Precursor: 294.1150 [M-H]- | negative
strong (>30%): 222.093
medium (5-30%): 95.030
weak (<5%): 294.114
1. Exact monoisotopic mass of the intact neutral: 295.1220
2. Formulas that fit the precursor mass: C15H18FNO4 (+1.0 ppm), C10H22ClN5OS (-3.7 ppm), C13H15F2N5O (-7.4 ppm), C8H21N7OS2 (-8.9 ppm); 27 CHNOPSFCl formulas within 10 ppm
3. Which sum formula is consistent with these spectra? C15H18FNO4
4. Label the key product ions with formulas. 222.093 C15H12NO-, 95.030 C6H4F-
5. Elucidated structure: O=C(O)CCN(CC1CCCO1)C(=O)c1cccc(F)c1
6. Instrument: Bruker timsTOF Pro 2
7. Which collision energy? stepped 20/40/60 eV
8. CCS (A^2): 179.2
